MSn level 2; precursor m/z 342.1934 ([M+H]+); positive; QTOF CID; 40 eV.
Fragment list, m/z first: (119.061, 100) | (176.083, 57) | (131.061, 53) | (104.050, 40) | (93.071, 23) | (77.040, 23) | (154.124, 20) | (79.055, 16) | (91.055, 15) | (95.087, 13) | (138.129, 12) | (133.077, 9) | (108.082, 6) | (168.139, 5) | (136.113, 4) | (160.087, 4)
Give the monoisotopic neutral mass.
341.1852
Is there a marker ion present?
77.040 = phenyl
Formula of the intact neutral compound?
C18H23N5O2
Which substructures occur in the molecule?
amide; benzene ring
Which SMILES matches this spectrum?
O=C(Cn1nnnc1-c1ccccc1)NCC1CCOC2(CCC2)C1
